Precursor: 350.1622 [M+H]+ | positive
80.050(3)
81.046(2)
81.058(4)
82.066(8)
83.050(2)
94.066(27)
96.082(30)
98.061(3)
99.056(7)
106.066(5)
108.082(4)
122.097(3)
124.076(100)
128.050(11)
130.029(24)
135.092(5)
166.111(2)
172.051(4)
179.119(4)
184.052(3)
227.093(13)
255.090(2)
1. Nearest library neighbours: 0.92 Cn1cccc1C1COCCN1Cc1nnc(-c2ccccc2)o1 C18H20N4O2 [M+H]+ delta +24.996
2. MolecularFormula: C19H19N5O2
3. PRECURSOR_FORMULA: C19H20N5O2+
4. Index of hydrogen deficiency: 13
5. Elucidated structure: Cn1cccc1C1COCCN1Cc1nnc(-c2ccc(C#N)cc2)o1
6. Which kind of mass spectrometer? Bruker timsTOF Pro 2
7. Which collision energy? 40 eV
8. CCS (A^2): 190.6
